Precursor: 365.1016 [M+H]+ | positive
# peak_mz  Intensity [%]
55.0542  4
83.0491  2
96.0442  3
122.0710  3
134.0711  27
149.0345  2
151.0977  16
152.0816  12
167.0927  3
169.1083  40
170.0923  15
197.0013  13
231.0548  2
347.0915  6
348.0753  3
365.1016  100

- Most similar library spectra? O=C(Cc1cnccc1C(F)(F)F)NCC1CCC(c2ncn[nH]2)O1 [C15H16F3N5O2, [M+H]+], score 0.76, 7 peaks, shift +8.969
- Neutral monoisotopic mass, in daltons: 364.0954
- Formula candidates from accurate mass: C13H26ClFO4S2 (-0.5 ppm), C9H23Cl2N6O3P (-0.8 ppm), C12H18FN4O6P (-1.3 ppm), C16H17ClN4O4 (+1.3 ppm), C14H16N6O4S (-2.9 ppm); 68 CHNOPSFCl formulas within 5 ppm
- What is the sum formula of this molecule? C14H16N6O4S
- PRECURSOR_FORMULA: C14H17N6O4S+
- Observed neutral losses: H3N (ammonia) to 348.0753; H2O (water) to 347.0915
- Substructure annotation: sulfonamide, benzene ring, imidazole
- Structure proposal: O=S(=O)(NCc1nc(C2CCCO2)n[nH]1)c1ccc2[nH]c(=O)[nH]c2c1
- Instrument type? Orbitrap ID-X
- Which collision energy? NCE 20
